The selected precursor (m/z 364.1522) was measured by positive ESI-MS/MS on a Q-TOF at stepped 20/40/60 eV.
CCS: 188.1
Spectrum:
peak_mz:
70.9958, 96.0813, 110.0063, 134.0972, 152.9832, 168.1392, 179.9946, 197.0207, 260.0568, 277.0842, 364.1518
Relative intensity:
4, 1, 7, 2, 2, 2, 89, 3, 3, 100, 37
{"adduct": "[M+H]+", "formula": "C18H25N3OS2", "smiles": "CCCNC(=O)C1(NCc2csc(-c3ccsc3)n2)CCCCC1"}
